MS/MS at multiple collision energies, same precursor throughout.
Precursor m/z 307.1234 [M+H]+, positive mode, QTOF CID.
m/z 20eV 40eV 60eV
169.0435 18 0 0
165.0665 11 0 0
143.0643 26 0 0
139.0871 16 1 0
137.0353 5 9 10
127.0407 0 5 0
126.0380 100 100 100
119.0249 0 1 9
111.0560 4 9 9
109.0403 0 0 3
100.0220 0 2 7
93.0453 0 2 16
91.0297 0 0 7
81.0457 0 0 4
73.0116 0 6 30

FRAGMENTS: 169.0435 C7H9N2OS+; 165.0665 C8H9N2O2+; 143.0643 C6H11N2S+; 139.0871 C7H11N2O+; 126.0380 C6H8NS+; 93.0453 C5H5N2+
FORMULA: C14H18N4O2S
SMILES: CCOc1ncccc1NC(=O)NC(C)c1nc(C)cs1
